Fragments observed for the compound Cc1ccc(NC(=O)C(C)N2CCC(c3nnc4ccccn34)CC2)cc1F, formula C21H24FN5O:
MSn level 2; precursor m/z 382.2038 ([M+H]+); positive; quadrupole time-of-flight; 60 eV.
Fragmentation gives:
#m/e	Int.
82.0656	0.06
93.0453	0.08
95.0734	0.03
108.0813	0.07
110.0972	1.00
132.0566	0.03
158.0721	0.05
160.0876	0.10
170.0720	0.04
172.0880	0.21
186.1034	0.34
229.1448	0.04
